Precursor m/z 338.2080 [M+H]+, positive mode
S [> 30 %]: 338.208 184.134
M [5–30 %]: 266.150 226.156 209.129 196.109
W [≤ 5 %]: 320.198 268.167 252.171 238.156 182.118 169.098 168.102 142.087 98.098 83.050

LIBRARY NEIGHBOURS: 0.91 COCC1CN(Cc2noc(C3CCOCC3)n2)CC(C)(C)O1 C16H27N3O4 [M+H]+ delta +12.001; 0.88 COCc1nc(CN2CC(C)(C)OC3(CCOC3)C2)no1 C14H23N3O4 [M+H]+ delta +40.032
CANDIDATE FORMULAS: C17H27N3O4 (+1.7 ppm), C16H30F2NO2P (+7.4 ppm), C17H28ClN5 (-7.7 ppm); 24 CHNOPSFCl formulas within 10 ppm
FORMULA: C17H27N3O4
SMILES: CC1(C)CN(Cc2noc(C3CCOCC3)n2)CC2(CCOC2)O1
INSTRUMENT: Bruker timsTOF Pro 2
COLLISION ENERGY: 20 eV
CCS: 183.8
